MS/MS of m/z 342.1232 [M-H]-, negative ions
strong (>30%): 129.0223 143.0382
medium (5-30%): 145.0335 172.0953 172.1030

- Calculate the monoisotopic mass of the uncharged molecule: 343.1299
- State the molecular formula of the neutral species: C15H22ClN3O4
- Structural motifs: carboxylic acid, amide, pyrazole, aryl chloride
- State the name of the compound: 3-[2-(4-chloro-3,5-dimethyl-1H-pyrazol-1-yl)-N-[(oxolan-2-yl)methyl]acetamido]propanoic acid
- Give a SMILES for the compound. Cc1nn(CC(=O)N(CCC(=O)O)CC2CCCO2)c(C)c1Cl
- MS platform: Bruker timsTOF Pro 2
- CE: 60 eV
- Collision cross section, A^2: 182.9
